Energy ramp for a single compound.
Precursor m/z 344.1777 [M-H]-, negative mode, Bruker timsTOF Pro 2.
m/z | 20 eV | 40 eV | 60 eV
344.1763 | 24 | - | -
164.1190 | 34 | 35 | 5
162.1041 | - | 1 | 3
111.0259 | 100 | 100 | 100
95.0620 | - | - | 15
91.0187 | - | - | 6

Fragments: 164.1190 C9H14N3-; 111.0259 C6H4FO-; 95.0620 C5H7N2-
Formula: C19H24FN3O2
Smiles: Cc1cc(C2CCCN(C(=O)CCCOc3cccc(F)c3)C2)n[nH]1
